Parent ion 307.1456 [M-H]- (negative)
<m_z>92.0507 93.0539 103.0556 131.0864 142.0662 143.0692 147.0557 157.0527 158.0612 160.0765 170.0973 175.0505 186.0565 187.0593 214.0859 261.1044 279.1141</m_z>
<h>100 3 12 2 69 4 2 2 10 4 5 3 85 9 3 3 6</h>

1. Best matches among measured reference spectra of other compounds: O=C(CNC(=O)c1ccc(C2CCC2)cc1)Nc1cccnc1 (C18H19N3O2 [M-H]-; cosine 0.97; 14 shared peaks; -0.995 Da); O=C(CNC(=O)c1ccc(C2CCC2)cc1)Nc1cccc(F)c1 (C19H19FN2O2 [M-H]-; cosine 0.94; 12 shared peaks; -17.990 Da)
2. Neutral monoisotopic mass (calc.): 308.1525
3. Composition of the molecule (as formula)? C19H20N2O2
4. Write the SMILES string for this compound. C1CC(c2ccc(C(=O)NCC(=O)Nc3ccccc3)cc2)C1
5. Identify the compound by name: 2-[(4-cyclobutylphenyl)formamido]-N-phenylacetamide
6. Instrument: Bruker timsTOF Pro 2
7. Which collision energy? 40 eV
8. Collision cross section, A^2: 186.4
